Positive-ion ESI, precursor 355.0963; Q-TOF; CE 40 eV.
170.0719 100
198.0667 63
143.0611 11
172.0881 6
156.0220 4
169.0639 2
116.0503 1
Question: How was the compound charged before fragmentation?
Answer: [M+H]+
Question: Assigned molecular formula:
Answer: C18H15ClN4O2
Question: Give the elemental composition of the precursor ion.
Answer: C18H16ClN4O2+
Question: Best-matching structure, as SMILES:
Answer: COc1cc(NC(=O)c2cccc(Nc3cnccn3)c2)ccc1Cl
